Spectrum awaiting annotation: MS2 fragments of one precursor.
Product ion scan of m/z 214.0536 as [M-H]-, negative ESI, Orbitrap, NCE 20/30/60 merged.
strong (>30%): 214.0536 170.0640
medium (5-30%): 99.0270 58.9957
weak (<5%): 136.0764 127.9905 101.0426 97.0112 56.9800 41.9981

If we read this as [M-H]-, the neutral should be 214.0536 + 1.0073 = 215.0609 Da.
At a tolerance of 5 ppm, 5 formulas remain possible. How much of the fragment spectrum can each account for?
C10H6FN5 +0.7 ppm, 0%
C6H11F2NO5 +1.6 ppm, 4%
C7H15F2NS2 -2.4 ppm, 16%
C9H13NO3S -3.4 ppm, 98%
C7H7F2N5O -4.6 ppm, 4%
Flag: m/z 170.0640 has no C7H15F2NS2-derived formula; C9H13NO3S gives C8H12NOS-.
C9H13NO3S was retained as the molecular formula: -3.4 ppm, RDBE 4, best fragment agreement.
Formulas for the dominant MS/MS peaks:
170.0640 C8H12NOS-, loss of carbon dioxide (CO2)
136.0764 C8H10NO-, loss of CH2O2S
101.0426 C5H9S-, loss of C4H3NO3
99.0270 C5H7S-, loss of C4H5NO3
58.9957 C2H3S-, loss of C7H9NO3
41.9981 CNO-, loss of C8H12O2S; cyanate
Which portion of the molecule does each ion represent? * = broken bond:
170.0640 *C1CSC2(CCCC2)C(=O)N1
101.0426 *SC1(*)CCCC1
99.0270 *SC1(*)CCCC1
These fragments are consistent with (8S)-10-OXO-6-THIA-9-AZASPIRO[4.5]DECANE-8-CARBOXYLIC ACID, C9H13NO3S (C1CCC2(C1)SCC(C(=O)O)NC2=O).
